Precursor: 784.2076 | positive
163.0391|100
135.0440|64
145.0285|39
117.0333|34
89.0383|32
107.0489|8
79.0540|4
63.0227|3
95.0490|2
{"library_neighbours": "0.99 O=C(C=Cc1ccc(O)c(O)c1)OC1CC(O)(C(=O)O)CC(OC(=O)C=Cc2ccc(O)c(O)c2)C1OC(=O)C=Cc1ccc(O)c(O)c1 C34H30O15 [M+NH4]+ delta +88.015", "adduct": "[M+NH4]+", "neutral_mass": "766.1745", "formula": "C37H34O18", "fragments": "163.0391 C9H7O3+, 145.0285 C9H5O2+, 135.0440 C8H7O2+, 117.0333 C8H5O+, 89.0383 C7H5+", "smiles": "CC(C)C(=O)OC(C(=O)O)C(OC(=O)C=Cc1ccc(O)c(O)c1)C(OC(=O)C=Cc1ccc(O)c(O)c1)C(OC(=O)C=Cc1ccc(O)c(O)c1)C(=O)O", "name": "2,3,4-tris[[(E)-3-(3,4-dihydroxyphenyl)prop-2-enoyl]oxy]-5-(2-methylpropanoyloxy)hexanedioic acid", "instrument": "Orbitrap ID-X", "collision_energy": "60% (normalized)"}
